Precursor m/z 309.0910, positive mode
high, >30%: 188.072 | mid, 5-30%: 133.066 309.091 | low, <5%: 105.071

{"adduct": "[M+H]+", "candidate_formulas": "C14H16N2O4S (+2.1 ppm), C9H14ClF5N4 (+3.3 ppm), C17H12F4O (+4.2 ppm); 62 CHNOPSFCl formulas within 10 ppm", "formula": "C14H16N2O4S", "fragments": "188.072 C11H10NO2+", "smiles": "COc1ccccc1-c1cnc(CN2CCCS2(=O)=O)o1", "name": "2-{[5-(2-methoxyphenyl)-1,3-oxazol-2-yl]methyl}-1lambda6,2-thiazolidine-1,1-dione", "instrument": "Bruker timsTOF Pro 2", "collision_energy": "20 eV", "ccs": "169.9"}
